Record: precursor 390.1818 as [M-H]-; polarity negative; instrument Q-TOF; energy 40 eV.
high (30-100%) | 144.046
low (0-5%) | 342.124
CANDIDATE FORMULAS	C23H25N3O3 (-1.3 ppm), C23H28ClF2N (+3.2 ppm), C18H25N5O5 (+9.0 ppm); 79 CHNOPSFCl formulas within 10 ppm
FORMULA	C23H25N3O3
FRAGMENTS	144.046 C9H6NO-
GROUPS	amide, tertiary amine, benzene ring, pyridine
SMILES	c1ccc(CN2CCCOC(CNC(=O)c3cc4ccccc4c(=O)[nH]3)C2)cc1
